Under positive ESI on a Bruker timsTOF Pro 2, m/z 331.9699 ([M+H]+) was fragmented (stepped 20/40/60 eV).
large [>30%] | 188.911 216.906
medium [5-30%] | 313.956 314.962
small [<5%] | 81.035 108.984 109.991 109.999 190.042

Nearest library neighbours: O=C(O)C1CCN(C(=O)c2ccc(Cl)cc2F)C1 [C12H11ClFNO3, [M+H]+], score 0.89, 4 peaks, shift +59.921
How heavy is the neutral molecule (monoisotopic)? 330.9611
Based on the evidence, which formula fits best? C12H11BrClNO3
Q: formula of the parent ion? C12H12BrClNO3+
Predicted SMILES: O=C(NC1CC(C(=O)O)C1)c1ccc(Br)cc1Cl
Substance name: (1s,3s)-3-(4-bromo-2-chlorobenzamido)cyclobutane-1-carboxylic acid
